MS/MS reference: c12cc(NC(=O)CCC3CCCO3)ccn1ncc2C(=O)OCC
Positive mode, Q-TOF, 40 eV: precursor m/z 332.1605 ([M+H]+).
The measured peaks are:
intense: m/z 178.0617 [C8H8N3O2+], 206.0930 [C10H12N3O2+]
moderate: m/z 160.0511 [C8H6N3O+], 134.0717 [C7H8N3+], 161.0351 [C8H5N2O2+], 133.0640, 85.0286 [C4H5O2+], 127.0759 [C7H11O2+]
Collision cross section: 182.4
